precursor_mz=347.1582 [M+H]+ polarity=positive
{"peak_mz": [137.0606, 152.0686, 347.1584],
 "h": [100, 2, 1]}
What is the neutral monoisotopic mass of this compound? 346.1504
Top-ranked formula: C16H21F3N2O3
SMILES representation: CCCc1occc1C(=O)N1CC(NC(C)=O)CCC1C(F)(F)F
Instrument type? Bruker timsTOF Pro 2
Energy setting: 20 eV
Collision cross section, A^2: 171.0
